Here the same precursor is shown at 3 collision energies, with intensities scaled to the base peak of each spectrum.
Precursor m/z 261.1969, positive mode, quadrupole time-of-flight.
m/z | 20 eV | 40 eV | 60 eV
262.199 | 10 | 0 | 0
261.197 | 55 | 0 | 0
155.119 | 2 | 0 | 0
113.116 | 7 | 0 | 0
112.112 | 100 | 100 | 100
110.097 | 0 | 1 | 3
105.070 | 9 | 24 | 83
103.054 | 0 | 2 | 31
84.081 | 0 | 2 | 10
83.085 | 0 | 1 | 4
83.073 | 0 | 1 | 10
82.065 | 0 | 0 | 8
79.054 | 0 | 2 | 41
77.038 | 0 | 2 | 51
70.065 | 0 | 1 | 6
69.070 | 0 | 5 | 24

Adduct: [M+H]+
Formula: C16H24N2O
Smiles: Cc1ccc(CNC(=O)CN2CCCC(C)C2)cc1
